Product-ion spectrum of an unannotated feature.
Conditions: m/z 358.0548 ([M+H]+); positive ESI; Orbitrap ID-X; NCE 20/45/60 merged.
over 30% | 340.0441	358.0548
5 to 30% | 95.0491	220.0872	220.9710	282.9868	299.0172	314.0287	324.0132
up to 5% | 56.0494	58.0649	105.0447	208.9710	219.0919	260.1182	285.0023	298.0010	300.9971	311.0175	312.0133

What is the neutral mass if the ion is [M+H]+? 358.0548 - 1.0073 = 357.0475 Da.
The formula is C17H16BrN3O (-0.4 ppm, RDBE 11).
Candidate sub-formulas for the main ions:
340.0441 C17H15BrN3+, loss of water (H2O)
324.0132 C16H11BrN3+, loss of CH6O
314.0287 C15H13BrN3+, loss of C2H4O
312.0133 C15H11BrN3+, loss of C2H6O
285.0023 C14H10BrN2+, loss of C3H7NO
282.9868 C14H8BrN2+, loss of C3H9NO
220.9710 C9H6BrN2+, loss of C8H11NO
Observed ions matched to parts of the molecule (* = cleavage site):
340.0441 *CCN(C)c1nc(-c2ccccc2)c2cc(Br)ccc2n1
324.0132 *CN(C)c1nc(-c2ccccc2)c2cc(Br)ccc2n1
314.0287 *N(C)c1nc(-c2ccccc2)c2cc(Br)ccc2n1
312.0133 *N(C)c1nc(-c2ccccc2)c2cc(Br)ccc2n1
So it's CN(CCO)c1nc(-c2ccccc2)c2cc(Br)ccc2n1, which fits C17H16BrN3O.
